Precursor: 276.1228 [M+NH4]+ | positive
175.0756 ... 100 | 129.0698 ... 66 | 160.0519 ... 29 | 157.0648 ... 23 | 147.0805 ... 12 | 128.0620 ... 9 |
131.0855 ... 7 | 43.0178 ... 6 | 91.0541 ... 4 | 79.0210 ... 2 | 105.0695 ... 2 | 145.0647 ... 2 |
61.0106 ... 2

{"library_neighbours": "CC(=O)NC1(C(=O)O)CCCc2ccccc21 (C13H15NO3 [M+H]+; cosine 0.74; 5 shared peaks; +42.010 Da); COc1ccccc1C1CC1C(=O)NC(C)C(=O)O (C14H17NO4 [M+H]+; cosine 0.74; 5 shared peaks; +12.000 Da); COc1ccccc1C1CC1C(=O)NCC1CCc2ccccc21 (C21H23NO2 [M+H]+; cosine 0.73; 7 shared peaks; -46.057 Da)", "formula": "C15H14O4", "precursor_ion": "C15H18NO4+", "fragments": "175.0756 C11H11O2+; 157.0648 C11H9O+; 147.0805 C10H11O+; 131.0855 C10H11+; 129.0698 C10H9+; 128.0620 C10H8+; 43.0178 C2H3O+", "groups": "ester; benzene ring", "smiles": "c1cccc2c(OC(C)=O)c(C)cc(OC(C)=O)c12", "name": "Acetomenaphthone", "instrument": "Orbitrap ID-X", "collision_energy": "NCE 60"}
